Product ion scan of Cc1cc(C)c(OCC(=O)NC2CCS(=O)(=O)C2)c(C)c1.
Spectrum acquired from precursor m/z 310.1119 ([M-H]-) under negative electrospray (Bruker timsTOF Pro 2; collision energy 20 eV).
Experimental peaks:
{63.963, 53}[O2S-]  {78.986, 236}[CH3O2S-]  {134.098, 109}[C9H12N-]  {135.082, 390}[C9H11O-]  {174.092, 28}[C11H12NO-]  {188.143, 42}[C13H18N-]  {192.103, 1000}[C11H14NO2-]  {310.112, 966}[C15H20NO4S-].
Ion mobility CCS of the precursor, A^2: 173.1
